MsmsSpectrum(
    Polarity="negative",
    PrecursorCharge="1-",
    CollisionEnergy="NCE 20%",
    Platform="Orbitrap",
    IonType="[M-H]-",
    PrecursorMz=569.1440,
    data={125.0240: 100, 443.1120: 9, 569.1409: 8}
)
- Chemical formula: C32H26O10
- Which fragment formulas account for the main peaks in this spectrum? 443.1120 C26H19O7-; 125.0240 C6H5O3-
- Biosynthesis-based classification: Shikimates and Phenylpropanoids / Flavonoids
- Which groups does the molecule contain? ketone, phenol, methoxy, benzene ring
- Molecular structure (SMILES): c1(C2Oc3cc(O)cc(O)c3C(=O)C2C2C(=O)c3c(O)cc(O)cc3OC2c2ccc(OC)cc2)ccc(OC)cc1
- What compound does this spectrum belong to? (-)-CHAMAEJASMENIN B
- Usual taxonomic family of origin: Thymelaeaceae
